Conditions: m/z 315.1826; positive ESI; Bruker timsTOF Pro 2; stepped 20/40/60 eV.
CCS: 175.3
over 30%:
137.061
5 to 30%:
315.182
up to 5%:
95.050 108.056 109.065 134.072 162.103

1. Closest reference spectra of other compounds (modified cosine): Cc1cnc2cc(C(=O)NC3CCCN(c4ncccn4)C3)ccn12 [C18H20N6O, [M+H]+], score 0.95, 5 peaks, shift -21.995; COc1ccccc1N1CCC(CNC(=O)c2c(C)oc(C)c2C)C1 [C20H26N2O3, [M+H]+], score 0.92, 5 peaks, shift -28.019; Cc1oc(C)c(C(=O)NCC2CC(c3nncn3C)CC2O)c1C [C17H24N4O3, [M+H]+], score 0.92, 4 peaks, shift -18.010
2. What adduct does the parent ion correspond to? [M+H]+
3. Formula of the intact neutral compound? C17H22N4O2
4. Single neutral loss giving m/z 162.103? C8H11NO2
5. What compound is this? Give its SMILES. Cc1oc(C)c(C(=O)NC2CCN(c3ncccn3)CC2)c1C
6. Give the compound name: 2,4,5-trimethyl-N-[1-(pyrimidin-2-yl)piperidin-4-yl]furan-3-carboxamide
